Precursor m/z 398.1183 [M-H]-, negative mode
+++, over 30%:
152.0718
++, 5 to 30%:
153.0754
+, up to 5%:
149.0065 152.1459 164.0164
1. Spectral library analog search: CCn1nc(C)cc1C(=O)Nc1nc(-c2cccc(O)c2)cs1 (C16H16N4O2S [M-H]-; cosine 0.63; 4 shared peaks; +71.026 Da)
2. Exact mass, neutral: 399.1253
3. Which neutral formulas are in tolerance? C20H21N3O4S (+0.7 ppm), C11H20F6N5O2P (-0.8 ppm), C16H31ClNO2PS2 (+8.4 ppm); 145 CHNOPSFCl formulas within 10 ppm
4. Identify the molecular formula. C20H21N3O4S
5. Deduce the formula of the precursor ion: C20H20N3O4S-
6. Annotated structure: O=C(CCN1C(=O)C2CCCCC2C1=O)Nc1nc(-c2ccc(O)cc2)cs1
7. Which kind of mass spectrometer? Bruker timsTOF Pro 2
8. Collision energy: 60 eV
9. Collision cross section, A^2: 193.0
